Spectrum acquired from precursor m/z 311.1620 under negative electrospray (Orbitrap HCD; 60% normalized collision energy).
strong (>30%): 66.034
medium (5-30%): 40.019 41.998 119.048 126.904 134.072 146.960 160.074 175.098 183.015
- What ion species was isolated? [M-H]-
- Formula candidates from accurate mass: C16H28N2S2 (-0.4 ppm), C16H20N6O (-1.9 ppm), C15H24N2O5 (+2.4 ppm); 15 CHNOPSFCl formulas within 5 ppm
- Deduce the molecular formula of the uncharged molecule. C16H20N6O
- Main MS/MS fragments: 175.098 C9H11N4-; 66.034 C4H4N-; 40.019 C2H2N-
- Substructure-indicative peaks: 41.998 = cyanate
- What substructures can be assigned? amide, pyrazole
- What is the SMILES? O=C(NCCn1cccc1)c1cc(-c2c(C)nn(C)c2C)n[nH]1
